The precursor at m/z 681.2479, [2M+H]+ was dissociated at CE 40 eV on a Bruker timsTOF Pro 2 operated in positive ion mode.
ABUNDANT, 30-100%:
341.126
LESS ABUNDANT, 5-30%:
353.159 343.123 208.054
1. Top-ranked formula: C16H21ClN2O4
2. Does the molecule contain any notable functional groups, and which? amide, alcohol, tertiary amine, benzene ring, morpholine, pyrrolidine, aryl chloride
3. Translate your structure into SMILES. O=C(COc1ccccc1Cl)N1CC(O)C(N2CCOCC2)C1
4. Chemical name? rac-2-(2-chlorophenoxy)-1-[(3R,4R)-3-hydroxy-4-(morpholin-4-yl)pyrrolidin-1-yl]ethan-1-one
